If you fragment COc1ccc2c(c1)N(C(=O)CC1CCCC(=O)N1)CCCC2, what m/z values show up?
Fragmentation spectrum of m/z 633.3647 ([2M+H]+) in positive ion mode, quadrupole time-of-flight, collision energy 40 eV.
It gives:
minor (≤ 5 %): 135.081. intermediate (5–30 %): 178.123, 220.134. dominant (> 30 %): 317.187.
